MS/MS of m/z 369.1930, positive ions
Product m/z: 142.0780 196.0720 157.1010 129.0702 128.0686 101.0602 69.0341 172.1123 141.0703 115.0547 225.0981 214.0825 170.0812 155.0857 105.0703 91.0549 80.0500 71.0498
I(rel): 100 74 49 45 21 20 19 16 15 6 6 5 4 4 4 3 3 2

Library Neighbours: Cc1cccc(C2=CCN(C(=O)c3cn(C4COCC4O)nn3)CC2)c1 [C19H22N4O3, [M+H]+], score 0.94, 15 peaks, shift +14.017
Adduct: [M+H]+
Formula: C20H24N4O3
Precursor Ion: C20H25N4O3+
Fragments: 196.0720 C8H10N3O3+, 157.1010 C12H13+, 142.0780 C11H10+, 129.0702 C10H9+, 101.0602 C5H9O2+
Smiles: COC1COCC1n1cc(C(=O)N2CC=C(c3ccccc3C)CC2)nn1
Instrument: Bruker timsTOF Pro 2
Collision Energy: 40 eV
Ccs: 196.4
